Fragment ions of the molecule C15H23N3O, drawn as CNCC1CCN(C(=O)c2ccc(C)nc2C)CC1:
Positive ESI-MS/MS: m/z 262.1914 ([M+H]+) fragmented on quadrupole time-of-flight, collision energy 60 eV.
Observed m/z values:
**Tall (above 30% of base peak)** 77.039 [C6H5+] / 79.055 [C6H7+] / 106.066 [C7H8N+]
**Medium (5-30%)** 78.034 [C5H4N+] / 91.042 [C6H5N+] / 93.058 [C6H7N+] / 98.097 [C6H12N+] / 108.081 [C7H10N+] / 134.061 [C8H8NO+]
**Short (below 5%)** 80.050 [C5H6N+] / 89.039 [C7H5+] / 136.076 [C8H10NO+]
